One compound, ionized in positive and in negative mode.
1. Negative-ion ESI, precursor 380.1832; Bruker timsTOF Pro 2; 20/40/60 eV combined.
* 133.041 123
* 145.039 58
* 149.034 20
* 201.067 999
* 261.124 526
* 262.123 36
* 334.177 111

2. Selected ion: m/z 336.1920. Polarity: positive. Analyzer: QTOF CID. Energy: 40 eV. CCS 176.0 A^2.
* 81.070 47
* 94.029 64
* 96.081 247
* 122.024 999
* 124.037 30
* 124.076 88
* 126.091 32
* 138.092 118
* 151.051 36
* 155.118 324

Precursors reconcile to 335.1850 from 380.1832 as [M+HCOO]-; 335.1847 from 336.1920 as [M+H]+.
FORMULA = C17H25N3O4
FRAGMENTS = from the [M+HCOO]- precursor, 334.177 C17H24N3O4-; 261.124 C14H17N2O3-; 201.067 C11H9N2O2-; 145.039 C8H5N2O-; 133.041 C7H5N2O-
SMILES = CNC(=O)CC1(O)CCCN(C(=O)c2cccnc2OC(C)C)C1
